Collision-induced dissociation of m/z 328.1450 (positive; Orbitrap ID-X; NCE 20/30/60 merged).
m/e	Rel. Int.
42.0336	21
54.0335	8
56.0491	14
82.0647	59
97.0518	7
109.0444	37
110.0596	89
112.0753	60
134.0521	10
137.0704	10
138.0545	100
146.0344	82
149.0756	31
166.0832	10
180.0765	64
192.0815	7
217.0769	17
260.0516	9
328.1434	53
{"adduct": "[M+H]+", "formula": "C18H18FN3O2", "fragments": "180.0765 C8H10N3O2+; 146.0344 C7H4N3O+; 110.0596 C6H8NO+", "rdbe": "11", "groups": "benzene ring; aryl fluoride", "smiles": "c1(C)nc(CC)oc1-c1nc(C2(c3cc(F)ccc3C)CC2)no1"}
